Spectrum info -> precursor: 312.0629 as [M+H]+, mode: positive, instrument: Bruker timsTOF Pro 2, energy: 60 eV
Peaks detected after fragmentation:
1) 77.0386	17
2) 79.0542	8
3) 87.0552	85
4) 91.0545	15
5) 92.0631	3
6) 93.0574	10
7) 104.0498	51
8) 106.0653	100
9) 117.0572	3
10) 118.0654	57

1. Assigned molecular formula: C10H12F3N3O3S
2. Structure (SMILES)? NC(=O)NCCNc1ccccc1S(=O)(=O)C(F)(F)F
3. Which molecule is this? {2-[(2-trifluoromethanesulfonylphenyl)amino]ethyl}urea
